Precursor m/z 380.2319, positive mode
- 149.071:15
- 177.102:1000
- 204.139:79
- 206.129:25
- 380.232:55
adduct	[M+H]+
formula	C23H29N3O2
name	N-{2-[ethyl(methyl)amino]phenyl}-1-phenyl-7-oxa-2-azaspiro[3.5]nonane-2-carboxamide
smiles	N(C)(CC)c1ccccc1NC(=O)N1CC2(CCOCC2)C1c1ccccc1
instrument	Orbitrap ID-X
collision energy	NCE 20%
